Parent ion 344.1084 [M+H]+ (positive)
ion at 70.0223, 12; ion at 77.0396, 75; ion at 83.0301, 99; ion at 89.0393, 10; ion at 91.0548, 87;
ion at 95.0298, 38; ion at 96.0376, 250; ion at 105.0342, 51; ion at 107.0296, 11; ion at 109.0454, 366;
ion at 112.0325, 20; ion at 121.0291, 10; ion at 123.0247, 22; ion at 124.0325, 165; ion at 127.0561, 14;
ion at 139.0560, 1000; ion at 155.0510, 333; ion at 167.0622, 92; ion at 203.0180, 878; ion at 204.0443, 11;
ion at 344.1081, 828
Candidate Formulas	C14H18FN3O4S (+2.7 ppm), C14H13N7O4 (-5.2 ppm), C15H19FNO5P (+7.7 ppm), C11H19F6NO2S (-8.6 ppm); 77 CHNOPSFCl formulas within 10 ppm
Formula	C14H18FN3O4S
Precursor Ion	C14H19FN3O4S+
Fragments	203.0180 C8H8FO3S+; 139.0560 C8H8FO+; 109.0454 C7H6F+; 96.0376 C6H5F+; 95.0298 C6H4F+
Diagnostic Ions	109.0454 = fluorobenzyl
Name	N-(5-tert-butyl-1,3,4-oxadiazol-2-yl)-3-fluoro-4-methoxy-2-methylbenzene-1-sulfonamide
Smiles	COc1ccc(S(=O)(=O)Nc2nnc(C(C)(C)C)o2)c(C)c1F
Instrument	Bruker timsTOF Pro 2
Collision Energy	stepped 20/40/60 eV
